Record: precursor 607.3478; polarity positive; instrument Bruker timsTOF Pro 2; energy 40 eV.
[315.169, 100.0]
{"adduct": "[2M+Na]+", "formula": "C16H24N2O3"}
